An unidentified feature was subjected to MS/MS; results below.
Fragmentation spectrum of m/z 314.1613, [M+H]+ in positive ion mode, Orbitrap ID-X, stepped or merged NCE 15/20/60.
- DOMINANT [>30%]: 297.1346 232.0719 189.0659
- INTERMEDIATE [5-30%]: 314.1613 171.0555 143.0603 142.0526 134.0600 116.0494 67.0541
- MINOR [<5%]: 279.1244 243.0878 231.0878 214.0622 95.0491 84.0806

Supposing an [M+H]+ ion, M works out to 314.1613 - 1.0073 = 313.1540 Da.
Got 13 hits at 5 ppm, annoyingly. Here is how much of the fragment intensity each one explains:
C8H21ClFN9O -0.4 ppm, 59%
C16H19N5O2 +0.5 ppm, 76%
C16H27NOS2 +2.0 ppm, 47%
C13H23ClF3N3 +2.4 ppm, 42%
C11H20ClN9 +3.2 ppm, 50%
C16H19N5O2 explains the most fragment signal, so it is taken as the formula (+0.5 ppm, 10 rings plus double bonds).
With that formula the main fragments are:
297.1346 C16H17N4O2+, loss of ammonia (H3N)
279.1244 C16H15N4O+, loss of H5NO
231.0878 C11H11N4O2+, loss of C5H9N
171.0555 C10H7N2O+, loss of C6H13N3O
143.0603 C9H7N2+, loss of C7H13N3O2
142.0526 C9H6N2+, loss of C7H14N3O2
95.0491 C6H7O+, loss of C10H13N5O
84.0806 C5H10N+, loss of C11H10N4O2
67.0541 C5H7+, loss of C11H13N5O2
Hence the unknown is NC(=O)c1cc(C(=O)NCC(N)C2CC2)nn1-c1ccccc1, corresponding to C16H19N5O2.
